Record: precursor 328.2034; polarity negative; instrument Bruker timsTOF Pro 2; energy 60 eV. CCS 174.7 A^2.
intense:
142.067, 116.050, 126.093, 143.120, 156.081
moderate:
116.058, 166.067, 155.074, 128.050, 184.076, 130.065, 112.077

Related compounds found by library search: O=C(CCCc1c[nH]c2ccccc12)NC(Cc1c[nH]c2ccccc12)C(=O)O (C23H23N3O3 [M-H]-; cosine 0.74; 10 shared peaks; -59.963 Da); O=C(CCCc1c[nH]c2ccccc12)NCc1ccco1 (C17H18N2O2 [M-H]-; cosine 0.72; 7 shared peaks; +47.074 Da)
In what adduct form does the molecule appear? [M-H]-
Proposed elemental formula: C19H27N3O2
Key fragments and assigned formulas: 142.067 C10H8N-; 126.093 C7H12NO-; 116.050 C8H6N-
Substructures: amide; benzene ring; indole
Output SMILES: CNC(=O)C(CC(C)C)NC(=O)CCCc1c[nH]c2ccccc12
Record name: 2-[4-(1H-indol-3-yl)butanamido]-N,4-dimethylpentanamide
